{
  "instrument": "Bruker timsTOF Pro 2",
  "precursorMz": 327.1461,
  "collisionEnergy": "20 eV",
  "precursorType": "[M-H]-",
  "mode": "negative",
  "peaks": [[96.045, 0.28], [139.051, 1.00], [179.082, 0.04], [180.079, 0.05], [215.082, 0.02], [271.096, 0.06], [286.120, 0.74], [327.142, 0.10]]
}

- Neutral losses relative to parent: C2H3N (acetonitrile) to 286.120
- Empirical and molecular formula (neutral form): C17H20N4O3
- Resolved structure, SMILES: c1cnccc1C1OCCC1NC(=O)Nc1c(C)noc1C1CC1
